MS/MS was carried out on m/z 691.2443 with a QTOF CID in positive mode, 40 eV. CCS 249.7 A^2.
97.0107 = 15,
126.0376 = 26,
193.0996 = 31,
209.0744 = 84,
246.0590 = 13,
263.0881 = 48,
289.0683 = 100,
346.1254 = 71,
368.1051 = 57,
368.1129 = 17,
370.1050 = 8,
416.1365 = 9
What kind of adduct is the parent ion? [2M+H]+. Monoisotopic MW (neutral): 345.1181. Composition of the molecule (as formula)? C14H23N3O3S2. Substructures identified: sulfonamide; urea; thiophene. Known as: 3-cyclopropyl-1-{2-[5-(diethylsulfamoyl)thiophen-2-yl]ethyl}urea. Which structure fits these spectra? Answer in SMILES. CCN(CC)S(=O)(=O)c1ccc(CCNC(=O)NC2CC2)s1.
